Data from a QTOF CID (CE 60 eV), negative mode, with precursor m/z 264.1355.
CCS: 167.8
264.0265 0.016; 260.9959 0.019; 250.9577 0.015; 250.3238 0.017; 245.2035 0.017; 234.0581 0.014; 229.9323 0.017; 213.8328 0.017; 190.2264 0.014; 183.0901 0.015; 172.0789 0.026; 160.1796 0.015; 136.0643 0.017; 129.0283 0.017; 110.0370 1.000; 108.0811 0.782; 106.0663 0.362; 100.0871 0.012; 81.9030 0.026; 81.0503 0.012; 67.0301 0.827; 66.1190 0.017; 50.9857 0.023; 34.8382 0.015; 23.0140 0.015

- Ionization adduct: [M-H]-
- What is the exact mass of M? 265.1426
- Which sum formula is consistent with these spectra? C13H19N3O3
- Calculated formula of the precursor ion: C13H18N3O3-
- Substructures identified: carboxylic acid, amide, pyrazole
- Compound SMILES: CC(CNC(=O)c1ccnn1C1CCCC1)C(=O)O
